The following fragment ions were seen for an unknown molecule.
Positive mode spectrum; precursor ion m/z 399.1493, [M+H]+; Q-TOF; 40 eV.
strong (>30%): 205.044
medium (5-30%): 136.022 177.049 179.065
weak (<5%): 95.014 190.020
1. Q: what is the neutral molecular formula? C20H22N4O3S
2. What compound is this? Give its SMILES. Cc1nc(-c2cc(C(=O)NC3CCN(C(=O)c4ccco4)CC3)n(C)c2)cs1
